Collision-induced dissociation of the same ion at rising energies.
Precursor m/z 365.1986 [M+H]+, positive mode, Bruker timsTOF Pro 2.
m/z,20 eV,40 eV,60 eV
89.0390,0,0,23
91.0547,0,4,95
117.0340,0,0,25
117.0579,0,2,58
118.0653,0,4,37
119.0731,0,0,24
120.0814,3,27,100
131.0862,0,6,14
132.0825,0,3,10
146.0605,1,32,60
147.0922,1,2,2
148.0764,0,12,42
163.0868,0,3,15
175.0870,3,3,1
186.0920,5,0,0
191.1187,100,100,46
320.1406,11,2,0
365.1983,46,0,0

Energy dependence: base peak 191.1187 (C11H15N2O+) at low CE -> 120.0814 (C8H10N+) at high CE.
Question: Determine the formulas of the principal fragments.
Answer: 320.1406 C19H18N3O2+, 191.1187 C11H15N2O+, 163.0868 C9H11N2O+, 148.0764 C9H10NO+, 146.0605 C9H8NO+, 120.0814 C8H10N+, 119.0731 C8H9N+, 118.0653 C8H8N+
Question: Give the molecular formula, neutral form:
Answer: C21H24N4O2
Question: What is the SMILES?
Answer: CCNC(=O)c1ccc(NCc2nc(-c3ccc(CC)cc3)no2)c(C)c1
